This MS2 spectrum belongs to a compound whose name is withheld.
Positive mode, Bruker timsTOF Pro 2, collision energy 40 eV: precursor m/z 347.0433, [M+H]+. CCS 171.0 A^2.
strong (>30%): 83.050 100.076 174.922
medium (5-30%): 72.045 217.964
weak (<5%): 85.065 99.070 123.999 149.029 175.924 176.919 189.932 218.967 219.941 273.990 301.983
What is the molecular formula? C13H19BrN2O2S
What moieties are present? amide, tertiary amine, thiophene, aryl bromide
Canonical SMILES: CN(C)C(C(=O)NCC1CCCO1)c1cc(Br)cs1
